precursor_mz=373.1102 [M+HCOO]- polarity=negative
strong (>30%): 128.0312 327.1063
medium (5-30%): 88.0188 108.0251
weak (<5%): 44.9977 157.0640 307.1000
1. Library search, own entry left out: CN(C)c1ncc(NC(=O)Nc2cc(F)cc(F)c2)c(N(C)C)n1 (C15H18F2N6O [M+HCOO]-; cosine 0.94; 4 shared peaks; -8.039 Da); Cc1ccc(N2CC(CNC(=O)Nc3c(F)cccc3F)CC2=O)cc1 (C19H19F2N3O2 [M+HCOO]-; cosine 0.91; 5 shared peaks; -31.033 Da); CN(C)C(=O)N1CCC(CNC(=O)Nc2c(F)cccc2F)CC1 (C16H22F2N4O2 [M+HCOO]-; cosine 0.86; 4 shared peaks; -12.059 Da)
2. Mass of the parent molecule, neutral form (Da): 328.1136
3. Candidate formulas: C12H25O6PS (+3.2 ppm), C17H19F3OS (+3.4 ppm), C17H14F2N4O (-4.8 ppm), C11H22ClFN4O2S (-4.9 ppm); 34 CHNOPSFCl formulas within 5 ppm
4. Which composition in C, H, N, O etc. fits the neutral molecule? C17H14F2N4O
5. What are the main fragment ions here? 327.1063 C17H13F2N4O-; 128.0312 C6H4F2N-; 108.0251 C6H3FN-; 88.0188 C6H2N-
6. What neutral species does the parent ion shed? CH2O2 (formic acid from the adduct) to 327.1063
7. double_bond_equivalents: 12
8. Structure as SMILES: Cn1ncc(NC(=O)Nc2ccc(F)cc2F)c1-c1ccccc1
9. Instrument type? Orbitrap ID-X
10. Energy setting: NCE 15/20/60 merged
